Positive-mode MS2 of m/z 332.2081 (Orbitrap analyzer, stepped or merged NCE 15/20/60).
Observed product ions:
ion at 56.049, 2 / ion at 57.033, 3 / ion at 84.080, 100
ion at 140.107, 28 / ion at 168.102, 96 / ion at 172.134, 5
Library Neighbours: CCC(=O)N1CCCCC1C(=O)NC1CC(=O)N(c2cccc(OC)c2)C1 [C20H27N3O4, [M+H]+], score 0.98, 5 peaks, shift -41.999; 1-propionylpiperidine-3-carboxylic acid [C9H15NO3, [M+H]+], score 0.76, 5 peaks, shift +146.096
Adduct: [M+H]+
Candidate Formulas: C17H25N5O2 (0.0 ppm), C17H33NOS2 (+1.4 ppm), C14H29ClF3N3 (+1.9 ppm), C16H29NO6 (+4.0 ppm), C15H30N3O3P (-5.0 ppm); 10 CHNOPSFCl formulas within 5 ppm
Formula: C17H25N5O2
Fragments: 168.102 C9H14NO2+, 140.107 C8H14NO+, 84.080 C5H10N+, 57.033 C3H5O+
Smiles: CCC(=O)N1CCCCC1C(=O)N1CCN(c2ncccn2)CC1
